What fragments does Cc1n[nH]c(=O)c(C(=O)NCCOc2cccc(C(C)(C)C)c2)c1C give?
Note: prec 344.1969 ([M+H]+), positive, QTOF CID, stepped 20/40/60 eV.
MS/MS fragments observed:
ions = {95.0495: 25, 150.0669: 699, 151.0509: 151, 194.0930: 1000, 326.1868: 57, 344.1973: 117}
